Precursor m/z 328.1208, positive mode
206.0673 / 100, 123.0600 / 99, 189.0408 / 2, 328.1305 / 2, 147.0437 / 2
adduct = [M+H]+
candidate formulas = C18H18ClN3O (-1.0 ppm), C10H22ClN5O3S (+1.0 ppm), C16H14FN5O2 (+1.1 ppm), C16H22FNOS2 (+2.6 ppm), C19H13N5O (+4.6 ppm); 20 CHNOPSFCl formulas within 5 ppm
formula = C16H14FN5O2
fragments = 206.0673 C8H8N5O2+, 123.0600 C8H8F+
groups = amide; benzene ring; aryl fluoride
smiles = CC(NC(=O)Cc1nnc(-c2cnccn2)o1)c1ccc(F)cc1
name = N-[1-(4-FLUOROPHENYL)ETHYL]-2-[5-(PYRAZIN-2-YL)-1,3,4-OXADIAZOL-2-YL]ACETAMIDE
instrument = Orbitrap ID-X
collision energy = NCE 15
